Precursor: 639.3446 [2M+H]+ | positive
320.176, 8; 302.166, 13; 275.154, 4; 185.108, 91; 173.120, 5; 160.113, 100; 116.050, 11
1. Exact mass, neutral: 319.1685
2. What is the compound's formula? C20H21N3O
3. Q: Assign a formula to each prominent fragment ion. 320.176 C20H22N3O+; 302.166 C20H20N3+; 185.108 C12H13N2+; 160.113 C11H14N+; 116.050 C8H6N+
4. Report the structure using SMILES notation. Cc1ccc(N2CCCC(NCc3cccc(C#N)c3)C2=O)cc1
5. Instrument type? Bruker timsTOF Pro 2
6. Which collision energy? 60 eV
7. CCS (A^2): 248.4
